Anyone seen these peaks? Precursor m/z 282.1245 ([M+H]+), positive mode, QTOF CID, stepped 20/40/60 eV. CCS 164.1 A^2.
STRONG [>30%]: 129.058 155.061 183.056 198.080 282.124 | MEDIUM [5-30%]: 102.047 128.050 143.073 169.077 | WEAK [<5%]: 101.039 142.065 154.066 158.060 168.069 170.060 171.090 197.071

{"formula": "C16H15N3O2", "rdbe": "11", "smiles": "Cc1noc(C)c1N(C)C(=O)c1cccc2ncccc12"}
